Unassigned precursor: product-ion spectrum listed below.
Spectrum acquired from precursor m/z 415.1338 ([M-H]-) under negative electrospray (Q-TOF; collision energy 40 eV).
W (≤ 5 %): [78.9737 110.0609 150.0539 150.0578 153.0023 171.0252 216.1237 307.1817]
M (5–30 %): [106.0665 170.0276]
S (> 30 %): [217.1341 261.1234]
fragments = 261.1234 C14H17N2O3-, 217.1341 C13H17N2O-, 170.0276 C7H8NO2S-, 106.0665 C7H8N-, 78.9737 HNO2S-
formula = C21H24N2O5S
smiles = Cc1cc(NC(=O)C2CCN(S(=O)(=O)Cc3ccccc3)CC2)ccc1C(=O)O
